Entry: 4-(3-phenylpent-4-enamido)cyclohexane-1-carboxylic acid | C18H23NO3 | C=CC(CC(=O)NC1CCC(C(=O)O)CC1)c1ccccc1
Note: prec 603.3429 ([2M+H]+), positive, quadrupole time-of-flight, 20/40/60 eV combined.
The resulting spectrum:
[91.0547]=2, [126.0926]=15, [176.1084]=4, [302.1760]=100
CCS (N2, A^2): 242.8
